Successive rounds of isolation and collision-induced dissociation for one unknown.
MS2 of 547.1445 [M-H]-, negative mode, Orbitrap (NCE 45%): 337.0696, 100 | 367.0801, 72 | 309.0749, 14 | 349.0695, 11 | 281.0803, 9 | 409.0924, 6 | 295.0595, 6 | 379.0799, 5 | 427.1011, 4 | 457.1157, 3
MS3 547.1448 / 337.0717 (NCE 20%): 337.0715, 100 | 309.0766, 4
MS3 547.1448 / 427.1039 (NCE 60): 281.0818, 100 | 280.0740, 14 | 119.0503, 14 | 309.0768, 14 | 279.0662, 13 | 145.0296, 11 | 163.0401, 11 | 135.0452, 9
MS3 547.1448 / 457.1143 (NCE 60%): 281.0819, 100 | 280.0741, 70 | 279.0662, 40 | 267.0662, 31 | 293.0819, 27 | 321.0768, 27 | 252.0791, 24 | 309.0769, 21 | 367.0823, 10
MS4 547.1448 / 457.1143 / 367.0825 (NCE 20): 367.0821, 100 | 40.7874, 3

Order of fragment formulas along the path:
C26H27O13-, minus C7H14O7 gives C19H13O6-
C26H27O13-, minus C4H8O4 gives C22H19O9-
C26H27O13-, minus C3H6O3 gives C23H21O10-, minus C3H6O3 gives C20H15O7-
formula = C26H28O13
np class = Shikimates and Phenylpropanoids; Flavonoids
smiles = O=c1cc(-c2ccccc2)oc2c(C3OCC(O)C(O)C3O)c(O)c(C3OC(CO)C(O)C(O)C3O)c(O)c12
name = Chrysin 6-C-glucoside 8-C-arabinoside
